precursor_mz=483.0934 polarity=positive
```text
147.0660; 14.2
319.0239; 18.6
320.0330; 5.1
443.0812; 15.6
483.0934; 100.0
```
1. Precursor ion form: [M+H]+
2. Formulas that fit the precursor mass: C20H15ClN8O5 (+1.5 ppm), C23H14ClF3N6O (-1.8 ppm), C18H20ClN6O6P (-1.9 ppm), C18H16F6N4O3S (+2.9 ppm); 247 CHNOPSFCl formulas within 5 ppm
3. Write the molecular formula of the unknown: C23H14ClF3N6O
4. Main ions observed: 443.0812 C23H13ClFN6O+, 319.0239 C16H7ClF3N2+, 147.0660 C7H7N4+
5. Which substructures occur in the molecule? benzene ring; pyridine; pyrimidine; trifluoromethyl; aryl chloride
6. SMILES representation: [O-][n+]1cccc(-c2nc3c(Cl)cccc3cc2C(Nc2ncnc3cccnc23)C(F)(F)F)c1
7. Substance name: Seletalisib
8. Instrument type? Orbitrap ID-X
9. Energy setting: 20% (normalized)
